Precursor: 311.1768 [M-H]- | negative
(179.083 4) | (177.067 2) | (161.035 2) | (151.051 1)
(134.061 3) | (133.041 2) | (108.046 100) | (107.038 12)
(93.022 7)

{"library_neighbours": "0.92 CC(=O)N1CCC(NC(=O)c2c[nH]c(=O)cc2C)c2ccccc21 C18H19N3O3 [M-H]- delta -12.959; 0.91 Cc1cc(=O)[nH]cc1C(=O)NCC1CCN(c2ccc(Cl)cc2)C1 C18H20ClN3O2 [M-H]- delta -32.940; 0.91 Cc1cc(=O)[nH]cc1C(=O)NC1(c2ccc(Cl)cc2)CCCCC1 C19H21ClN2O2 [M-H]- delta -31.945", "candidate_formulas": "C19H24N2O2 (+1.0 ppm), C12H21FN8O (+5.9 ppm), C13H29ClN2O4 (+8.0 ppm), C15H20N8 (+9.6 ppm); 26 CHNOPSFCl formulas within 10 ppm", "formula": "C19H24N2O2", "fragments": "179.083 C9H11N2O2-, 108.046 C6H6NO-, 107.038 C6H5NO-, 93.022 C5H3NO-", "rdbe": "9", "smiles": "c1cccc(CC(CC)N(CC)C(=O)c2c[nH]c(C)cc2=O)c1", "instrument": "Bruker timsTOF Pro 2", "collision_energy": "60 eV", "ccs": "176.8"}
